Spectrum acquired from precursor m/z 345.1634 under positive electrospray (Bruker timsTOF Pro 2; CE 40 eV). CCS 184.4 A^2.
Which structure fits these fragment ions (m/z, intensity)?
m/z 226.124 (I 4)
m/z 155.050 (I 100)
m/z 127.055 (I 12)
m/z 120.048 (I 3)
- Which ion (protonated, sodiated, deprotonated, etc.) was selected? [M+H]+
- What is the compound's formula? C19H24N2O2S
- What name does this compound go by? N-[2-methyl-2-(1-oxo-1lambda4-thiomorpholin-4-yl)propyl]naphthalene-1-carboxamide
- Enter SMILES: CC(C)(CNC(=O)c1cccc2ccccc12)N1CCS(=O)CC1
